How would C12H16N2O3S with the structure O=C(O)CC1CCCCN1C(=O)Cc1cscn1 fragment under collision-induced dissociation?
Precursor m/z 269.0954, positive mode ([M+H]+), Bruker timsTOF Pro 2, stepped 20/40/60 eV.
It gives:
DOMINANT, above 30% of base peak: m/z 209.075 [C10H13N2OS+], 84.081 [C5H10N+], 98.006 [C4H4NS+], 269.096 [C12H17N2O3S+], 144.102 [C7H14NO2+], 251.085 [C12H15N2O2S+]
INTERMEDIATE, 5-30%: m/z 70.996, 144.012, 126.092 [C7H12NO+], 126.001 [C5H4NOS+]
MINOR, below 5%: m/z 81.071 [C6H9+]
Ion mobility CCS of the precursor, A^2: 157.5
